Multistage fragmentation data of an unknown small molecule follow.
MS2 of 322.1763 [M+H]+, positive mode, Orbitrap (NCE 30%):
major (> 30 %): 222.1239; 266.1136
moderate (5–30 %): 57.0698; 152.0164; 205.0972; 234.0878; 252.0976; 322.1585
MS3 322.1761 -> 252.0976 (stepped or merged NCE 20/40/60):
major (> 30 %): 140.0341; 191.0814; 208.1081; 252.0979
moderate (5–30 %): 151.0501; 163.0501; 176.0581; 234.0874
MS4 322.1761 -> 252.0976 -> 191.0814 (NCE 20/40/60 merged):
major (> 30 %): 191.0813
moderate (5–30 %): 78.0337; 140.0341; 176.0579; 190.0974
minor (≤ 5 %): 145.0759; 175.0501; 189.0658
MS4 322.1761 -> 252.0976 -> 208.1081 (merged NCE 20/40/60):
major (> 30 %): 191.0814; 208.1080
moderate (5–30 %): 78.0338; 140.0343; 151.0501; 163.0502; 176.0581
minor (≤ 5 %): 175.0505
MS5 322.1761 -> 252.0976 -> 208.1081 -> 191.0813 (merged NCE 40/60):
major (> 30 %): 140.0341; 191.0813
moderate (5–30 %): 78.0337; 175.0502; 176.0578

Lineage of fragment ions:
C16H24N3O4+ -(C5H10)-> C11H14N3O4+ -(CH3NO2)-> C10H11N2O2+
C16H24N3O4+ -(C5H10)-> C11H14N3O4+ -(CO2)-> C10H14N3O2+ -(H3N)-> C10H11N2O2+
{"formula": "C16H23N3O4", "smiles": "COC(=O)c1ccc(N2CCC(NC(=O)OC(C)(C)C)C2)nc1"}
